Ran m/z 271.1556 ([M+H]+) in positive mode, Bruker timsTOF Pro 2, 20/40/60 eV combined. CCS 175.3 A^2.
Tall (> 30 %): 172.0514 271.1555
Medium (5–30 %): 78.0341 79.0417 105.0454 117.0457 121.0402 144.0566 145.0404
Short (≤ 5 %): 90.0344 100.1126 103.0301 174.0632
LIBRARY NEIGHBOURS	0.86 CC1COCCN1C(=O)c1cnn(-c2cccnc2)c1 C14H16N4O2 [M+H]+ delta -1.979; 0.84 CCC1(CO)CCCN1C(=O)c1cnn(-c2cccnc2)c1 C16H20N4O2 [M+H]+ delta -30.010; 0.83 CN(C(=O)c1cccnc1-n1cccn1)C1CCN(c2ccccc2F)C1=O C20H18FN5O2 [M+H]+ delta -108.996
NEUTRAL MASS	270.1481
FORMULA	C15H18N4O
PRECURSOR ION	C15H19N4O+
NAME	3-[4-(4-methylpiperidine-1-carbonyl)-1H-pyrazol-1-yl]pyridine
SMILES	CC1CCN(C(=O)c2cnn(-c3cccnc3)c2)CC1
